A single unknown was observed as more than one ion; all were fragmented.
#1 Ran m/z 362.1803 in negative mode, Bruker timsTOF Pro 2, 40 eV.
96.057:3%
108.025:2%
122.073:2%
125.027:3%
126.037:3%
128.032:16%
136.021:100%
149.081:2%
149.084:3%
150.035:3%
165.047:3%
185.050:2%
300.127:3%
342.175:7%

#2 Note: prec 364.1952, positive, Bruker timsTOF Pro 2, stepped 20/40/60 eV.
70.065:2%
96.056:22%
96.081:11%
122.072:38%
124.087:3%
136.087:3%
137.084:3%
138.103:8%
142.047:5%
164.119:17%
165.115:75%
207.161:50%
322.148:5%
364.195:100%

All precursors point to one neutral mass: 363.1876 from 362.1803 as [M-H]-; 363.1879 from 364.1952 as [M+H]+.
1. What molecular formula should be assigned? C18H23F2N5O
2. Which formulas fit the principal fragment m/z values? from the [M-H]- precursor, 342.175 C18H21FN5O-; 300.127 C15H15FN5O-; 136.021 C7H3FNO-; 128.032 C6H4F2N-; 96.057 C4H6N3-
3. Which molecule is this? N-(2,5-difluorophenyl)-2-{3-[4-(propan-2-yl)-4H-1,2,4-triazol-3-yl]piperidin-1-yl}acetamide
4. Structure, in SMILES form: CC(C)n1cnnc1C1CCCN(CC(=O)Nc2cc(F)ccc2F)C1
